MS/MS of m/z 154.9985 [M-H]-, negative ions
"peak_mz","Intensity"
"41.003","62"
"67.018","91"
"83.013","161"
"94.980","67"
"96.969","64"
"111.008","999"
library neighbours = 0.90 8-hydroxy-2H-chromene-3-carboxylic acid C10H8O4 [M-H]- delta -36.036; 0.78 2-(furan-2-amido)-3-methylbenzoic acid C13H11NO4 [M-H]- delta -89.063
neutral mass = 156.0059
formula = C6H4O5
fragments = 111.008 C5H3O3-; 83.013 C4H3O2-; 67.018 C4H3O-
neutral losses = CO2 (carbon dioxide) to 111.008
smiles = O=C(O)c1ccc(C(=O)O)o1
name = 2,5-Furandicarboxylic acid
instrument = Orbitrap ID-X
collision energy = NCE 20
